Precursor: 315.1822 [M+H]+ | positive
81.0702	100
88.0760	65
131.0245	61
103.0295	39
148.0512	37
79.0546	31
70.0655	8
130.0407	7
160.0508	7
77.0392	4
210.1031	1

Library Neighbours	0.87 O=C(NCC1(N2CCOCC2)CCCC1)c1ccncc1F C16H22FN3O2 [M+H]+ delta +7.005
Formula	C17H22N4O2
Fragments	148.0512 C7H6N3O+; 131.0245 C7H3N2O+; 130.0407 C7H4N3+; 103.0295 C6H3N2+; 88.0760 C4H10NO+; 81.0702 C6H9+; 79.0546 C6H7+; 70.0655 C4H8N+
Name	5-cyano-N-{[1-(morpholin-4-yl)cyclopentyl]methyl}pyridine-2-carboxamide
Smiles	N#Cc1ccc(C(=O)NCC2(N3CCOCC3)CCCC2)nc1
Instrument	Bruker timsTOF Pro 2
Collision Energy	40 eV
Ccs	177.1
